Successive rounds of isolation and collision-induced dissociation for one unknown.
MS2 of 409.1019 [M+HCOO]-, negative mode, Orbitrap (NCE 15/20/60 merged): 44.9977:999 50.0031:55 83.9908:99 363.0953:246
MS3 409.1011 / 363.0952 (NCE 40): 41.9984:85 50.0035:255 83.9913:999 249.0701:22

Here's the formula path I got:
C17H21N4O4S2-, minus CH2O2 gives C16H19N4O2S2-
1. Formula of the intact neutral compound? C16H20N4O2S2
2. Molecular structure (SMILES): O=C(NCc1nccs1)C1CCC(C(=O)NCc2nccs2)CC1
